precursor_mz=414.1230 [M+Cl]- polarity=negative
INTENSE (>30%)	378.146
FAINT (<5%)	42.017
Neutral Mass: 379.1532
Candidate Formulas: C14H26F4NO4P (+0.1 ppm), C12H23FN7O4P (+0.7 ppm), C21H21N3O4 (+1.0 ppm); 45 CHNOPSFCl formulas within 5 ppm
Formula: C21H21N3O4
Rdbe: 13
Groups: amide; methoxy; benzene ring; pyrrolidine; pyrimidine
Smiles: COc1ccc(C2CCCN2C(=O)Cn2c(=O)[nH]c3ccccc3c2=O)cc1
Instrument: Orbitrap ID-X
Collision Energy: 15% (normalized)
